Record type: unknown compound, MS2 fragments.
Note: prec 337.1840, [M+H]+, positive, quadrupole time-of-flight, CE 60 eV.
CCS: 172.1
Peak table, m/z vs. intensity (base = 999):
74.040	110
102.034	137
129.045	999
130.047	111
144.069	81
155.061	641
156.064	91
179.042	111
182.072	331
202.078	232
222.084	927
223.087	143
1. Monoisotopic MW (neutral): 336.1762
2. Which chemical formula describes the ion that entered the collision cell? C17H23F2N4O+
3. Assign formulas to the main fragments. 222.084 C11H10F2N3+; 202.078 C11H9FN3+; 179.042 C9H5F2N2+; 155.061 C10H7N2+
4. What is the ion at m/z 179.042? C9H5F2N2+
5. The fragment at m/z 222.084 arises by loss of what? C6H13NO
6. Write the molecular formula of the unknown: C17H22F2N4O
7. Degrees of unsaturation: 8
8. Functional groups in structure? tertiary amine, aniline nitrogen, benzene ring, morpholine, pyrimidine
9. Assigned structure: N(CCN1CCOC(C)(C)C1)c1nc(C(F)F)nc2ccccc12
